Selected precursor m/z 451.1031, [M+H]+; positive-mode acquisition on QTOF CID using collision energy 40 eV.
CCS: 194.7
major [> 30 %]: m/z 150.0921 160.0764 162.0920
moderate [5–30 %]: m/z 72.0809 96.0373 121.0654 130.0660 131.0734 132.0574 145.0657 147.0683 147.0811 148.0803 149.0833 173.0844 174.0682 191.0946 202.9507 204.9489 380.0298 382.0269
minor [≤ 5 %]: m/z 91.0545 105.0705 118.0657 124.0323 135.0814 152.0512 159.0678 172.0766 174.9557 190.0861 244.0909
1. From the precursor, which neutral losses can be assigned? C4H9N (pyrrolidine) to 380.0298
2. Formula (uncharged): C21H24BrFN2O3
3. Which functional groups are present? amide, methoxy, tertiary amine, benzene ring, pyrrolidine, aryl fluoride, aryl bromide
4. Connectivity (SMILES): COc1ccccc1C(CNC(=O)COc1ccc(F)cc1Br)N1CCCC1
